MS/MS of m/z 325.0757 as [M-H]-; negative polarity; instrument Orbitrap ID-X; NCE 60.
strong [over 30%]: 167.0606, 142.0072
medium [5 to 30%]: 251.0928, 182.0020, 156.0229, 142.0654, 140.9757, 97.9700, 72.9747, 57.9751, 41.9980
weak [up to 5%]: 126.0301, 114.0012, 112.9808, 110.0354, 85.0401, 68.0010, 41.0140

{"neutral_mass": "326.0837", "precursor_ion": "C16H13N4O2S-", "diagnostic_ions": "41.9980 = cyanate", "formula": "C16H14N4O2S", "rdbe": "12", "groups": "amide, thioether, benzene ring", "smiles": "c1(SCC(=O)Nc2ccc3ccccc3c2)nc(=O)c(C)n[nH]1"}
